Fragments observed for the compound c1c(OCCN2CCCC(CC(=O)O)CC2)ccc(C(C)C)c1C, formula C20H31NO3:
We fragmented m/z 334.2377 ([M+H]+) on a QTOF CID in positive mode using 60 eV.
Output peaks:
# INTENSE, > 30 %
77.0390,79.0548,81.0704,91.0548,95.0860,96.0813,98.0969,105.0705,112.1126
# MODERATE, 5–30 %
67.0550,72.0814,82.0656,93.0703,110.0967,115.0543,184.1337
